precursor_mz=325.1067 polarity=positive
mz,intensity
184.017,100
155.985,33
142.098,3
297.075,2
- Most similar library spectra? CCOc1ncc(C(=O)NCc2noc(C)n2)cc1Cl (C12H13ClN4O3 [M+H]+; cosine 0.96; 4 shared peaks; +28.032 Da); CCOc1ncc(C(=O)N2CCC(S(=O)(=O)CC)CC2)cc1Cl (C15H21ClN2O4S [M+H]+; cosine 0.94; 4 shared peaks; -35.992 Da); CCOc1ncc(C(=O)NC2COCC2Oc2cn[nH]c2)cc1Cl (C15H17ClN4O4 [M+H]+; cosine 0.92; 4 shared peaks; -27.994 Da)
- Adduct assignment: [M+H]+
- exact_mass_neutral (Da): 324.0989
- MolecularFormula: C14H17ClN4O3
- Substructures: amide; pyridine; aryl chloride
- Assigned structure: c1(CC)noc(CN(C)C(=O)c2cnc(OCC)c(Cl)c2)n1
- MS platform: Bruker timsTOF Pro 2
- Collision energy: 20 eV
- CCS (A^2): 179.0
